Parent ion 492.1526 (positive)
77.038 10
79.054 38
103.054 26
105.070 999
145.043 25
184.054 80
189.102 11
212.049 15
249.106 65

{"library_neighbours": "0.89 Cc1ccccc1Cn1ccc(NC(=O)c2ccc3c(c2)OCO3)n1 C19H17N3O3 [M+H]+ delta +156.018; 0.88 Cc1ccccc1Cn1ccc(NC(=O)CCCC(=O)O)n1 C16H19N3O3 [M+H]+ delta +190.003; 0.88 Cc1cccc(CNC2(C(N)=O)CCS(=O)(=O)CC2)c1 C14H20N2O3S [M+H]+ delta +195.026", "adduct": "[M+H]+", "neutral_mass": "491.1450", "candidate_formulas": "C15H30ClN5O9S (+0.1 ppm), C25H25N5O2S2 (+0.7 ppm), C24H22ClN7O3 (-4.0 ppm); 178 CHNOPSFCl formulas within 5 ppm", "formula": "C25H25N5O2S2", "fragments": "184.054 C7H10N3OS+; 105.070 C8H9+; 79.054 C6H7+", "smiles": "CCC(Sc1nc(=O)cc(N)n1CCc1ccccc1)C(=O)Nc1nc(-c2ccccc2)cs1", "instrument": "Orbitrap ID-X", "collision_energy": "60% (normalized)"}
